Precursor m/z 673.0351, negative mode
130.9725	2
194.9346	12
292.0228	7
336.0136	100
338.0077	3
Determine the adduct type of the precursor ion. [2M-H]-. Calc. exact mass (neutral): 337.0209. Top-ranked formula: C12H16ClNO4S2. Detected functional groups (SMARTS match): carboxylic acid; sulfonamide; piperidine; thiophene; aryl chloride. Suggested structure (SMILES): Cc1cc(S(=O)(=O)N2CCC(C(=O)O)C(C)C2)sc1Cl. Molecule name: 1-[(5-chloro-4-methylthiophen-2-yl)sulfonyl]-3-methylpiperidine-4-carboxylic acid. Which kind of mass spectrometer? Bruker timsTOF Pro 2. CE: 40 eV. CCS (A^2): 233.8.
